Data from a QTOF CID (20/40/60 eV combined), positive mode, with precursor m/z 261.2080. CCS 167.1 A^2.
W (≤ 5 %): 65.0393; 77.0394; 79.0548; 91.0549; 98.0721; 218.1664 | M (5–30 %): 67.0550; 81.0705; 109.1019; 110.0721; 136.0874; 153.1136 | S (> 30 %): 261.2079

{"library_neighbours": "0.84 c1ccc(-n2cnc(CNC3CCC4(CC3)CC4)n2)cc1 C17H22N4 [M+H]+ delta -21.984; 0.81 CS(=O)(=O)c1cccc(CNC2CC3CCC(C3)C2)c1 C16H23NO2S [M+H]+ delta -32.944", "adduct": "[M+H]+", "formula": "C15H24N4", "fragments": "153.1136 C7H13N4+, 136.0874 C7H10N3+, 109.1019 C8H13+, 81.0705 C6H9+, 67.0550 C5H7+", "smiles": "Cc1nnc2n1CC(NC(C)C1CC1C1CC1)CC2"}
